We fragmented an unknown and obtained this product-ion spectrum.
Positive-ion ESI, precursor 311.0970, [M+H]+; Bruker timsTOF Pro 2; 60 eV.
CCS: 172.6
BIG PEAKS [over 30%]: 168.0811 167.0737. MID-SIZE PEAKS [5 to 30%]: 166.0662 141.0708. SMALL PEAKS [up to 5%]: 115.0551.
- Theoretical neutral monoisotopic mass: 310.0888
- Report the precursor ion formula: C16H15N4OS+
- Major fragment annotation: 168.0811 C12H10N+; 167.0737 C12H9N+; 166.0662 C12H8N+
- Ion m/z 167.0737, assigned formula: C12H9N+
- What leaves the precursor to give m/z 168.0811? C4H5N3OS
- From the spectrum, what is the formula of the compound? C16H14N4OS
- Determine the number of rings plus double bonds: 12
- Which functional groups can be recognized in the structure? amide, benzene ring, pyridine
- Suggested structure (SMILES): Cc1nnc(NC(=O)c2c3c(nc4ccccc24)CCC3)s1
- Known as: N-(5-methyl-1,3,4-thiadiazol-2-yl)-1H,2H,3H-cyclopenta[b]quinoline-9-carboxamide
